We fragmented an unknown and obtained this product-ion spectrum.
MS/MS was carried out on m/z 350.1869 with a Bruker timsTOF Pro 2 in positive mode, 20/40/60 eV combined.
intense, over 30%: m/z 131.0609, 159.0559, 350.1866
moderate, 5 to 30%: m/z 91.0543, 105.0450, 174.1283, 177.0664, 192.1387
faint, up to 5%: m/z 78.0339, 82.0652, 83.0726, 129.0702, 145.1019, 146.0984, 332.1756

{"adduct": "[M+H]+", "precursor_ion": "C21H24N3O2+", "formula": "C21H23N3O2", "smiles": "O=C(Cc1cn2ccccc2n1)N1CCCC(CO)(c2ccccc2)C1"}
